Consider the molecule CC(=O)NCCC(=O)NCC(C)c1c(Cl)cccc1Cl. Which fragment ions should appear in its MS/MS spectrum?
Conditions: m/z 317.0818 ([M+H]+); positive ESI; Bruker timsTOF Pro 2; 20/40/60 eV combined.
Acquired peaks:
TALL [> 30 %]: 114.0552 [C5H8NO2+]	158.9767 [C7H5Cl2+]	204.0347 [C9H12Cl2N+]
MEDIUM [5–30 %]: 72.0446 [C3H6NO+]	187.0079 [C9H9Cl2+]	258.0453 [C12H14Cl2NO+]	275.0714 [C12H17Cl2N2O+]	317.0823 [C14H19Cl2N2O2+]
Ion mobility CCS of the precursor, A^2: 169.5
